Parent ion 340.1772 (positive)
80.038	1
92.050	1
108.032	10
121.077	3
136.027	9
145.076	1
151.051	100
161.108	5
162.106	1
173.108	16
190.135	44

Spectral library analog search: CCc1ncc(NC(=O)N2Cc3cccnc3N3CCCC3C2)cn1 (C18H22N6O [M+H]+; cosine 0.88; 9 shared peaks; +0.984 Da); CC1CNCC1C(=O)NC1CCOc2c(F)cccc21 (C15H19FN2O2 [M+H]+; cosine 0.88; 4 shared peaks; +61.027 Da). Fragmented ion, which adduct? [M+H]+. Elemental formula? C18H21N5O2. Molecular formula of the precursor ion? C18H22N5O2+. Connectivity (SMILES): COc1cncc(NC(=O)N2Cc3cccnc3N3CCCC3C2)c1. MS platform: Bruker timsTOF Pro 2. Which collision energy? 20/40/60 eV combined. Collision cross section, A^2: 179.4.
